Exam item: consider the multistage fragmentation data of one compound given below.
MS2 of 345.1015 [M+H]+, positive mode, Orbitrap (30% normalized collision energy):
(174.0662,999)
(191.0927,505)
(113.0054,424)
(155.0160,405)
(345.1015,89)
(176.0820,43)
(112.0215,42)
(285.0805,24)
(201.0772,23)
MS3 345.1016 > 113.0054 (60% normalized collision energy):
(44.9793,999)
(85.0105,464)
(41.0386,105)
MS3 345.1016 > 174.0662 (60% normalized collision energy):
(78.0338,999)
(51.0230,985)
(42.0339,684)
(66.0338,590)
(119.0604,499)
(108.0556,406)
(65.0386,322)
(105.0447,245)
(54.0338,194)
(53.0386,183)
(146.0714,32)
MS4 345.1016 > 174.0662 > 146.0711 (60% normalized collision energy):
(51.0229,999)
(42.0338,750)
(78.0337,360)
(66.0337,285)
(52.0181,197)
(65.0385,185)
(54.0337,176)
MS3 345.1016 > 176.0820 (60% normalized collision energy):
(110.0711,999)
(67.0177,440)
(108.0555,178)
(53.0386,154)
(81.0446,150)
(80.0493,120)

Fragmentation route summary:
C16H17N4O3S+ -(C7H9NO2S)-> C9H8N3O+ -(CO)-> C8H8N3+
C16H17N4O3S+ -(C7H7NO2S)-> C9H10N3O+
FORMULA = C16H16N4O3S
SMILES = Cc1cc2ncc(C(=O)NC(CC(=O)O)c3cccs3)c(C)n2n1
